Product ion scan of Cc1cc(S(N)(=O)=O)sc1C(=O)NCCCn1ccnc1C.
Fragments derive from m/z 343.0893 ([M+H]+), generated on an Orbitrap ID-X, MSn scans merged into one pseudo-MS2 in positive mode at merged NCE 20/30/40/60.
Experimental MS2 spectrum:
77.0021(110); 83.0602(200) = C4H7N2+; 94.9949(181) = C5H3S+; 122.9898(193) = C6H3OS+; 186.9519(226) = C6H3O3S2+; 203.9784(1000) = C6H6NO3S2+; 261.0363(808) = C9H13N2O3S2+; 343.0891(236) = C13H19N4O3S2+
